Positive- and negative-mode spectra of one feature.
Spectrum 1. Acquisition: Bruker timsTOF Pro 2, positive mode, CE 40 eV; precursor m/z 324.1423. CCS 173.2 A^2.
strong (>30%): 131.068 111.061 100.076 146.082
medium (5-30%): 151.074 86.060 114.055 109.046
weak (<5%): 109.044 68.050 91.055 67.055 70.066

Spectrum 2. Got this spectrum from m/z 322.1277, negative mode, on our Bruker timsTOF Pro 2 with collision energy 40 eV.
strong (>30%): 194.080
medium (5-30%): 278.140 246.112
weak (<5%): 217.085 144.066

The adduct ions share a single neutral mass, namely 323.1350 from 324.1423 as [M+H]+, 323.1350 from 322.1277 as [M-H]-.
From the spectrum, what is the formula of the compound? C14H20F3NO4
Label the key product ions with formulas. from the [M-H]- precursor, 278.140 C13H19F3NO2-, 246.112 C12H15F3NO-, 194.080 C8H11F3NO-
Report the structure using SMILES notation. COC1(C(=O)O)CCN(C(=O)C2CCCC(C(F)(F)F)C2)C1
